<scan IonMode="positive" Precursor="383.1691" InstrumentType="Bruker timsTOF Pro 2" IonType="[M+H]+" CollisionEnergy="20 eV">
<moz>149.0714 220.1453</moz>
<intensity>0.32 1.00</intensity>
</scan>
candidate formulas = C18H21F3N4O2 (+0.4 ppm), C15H28ClFN4O2S (+3.3 ppm), C24H19FN4 (+6.4 ppm), C14H27ClF4N2O3 (-7.4 ppm); 93 CHNOPSFCl formulas within 10 ppm
formula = C18H21F3N4O2
fragments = 149.0714 C8H9N2O+
smiles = CN(C)c1ccc(C(=O)NC(C)(C)COc2ccc(C(F)(F)F)cn2)cn1
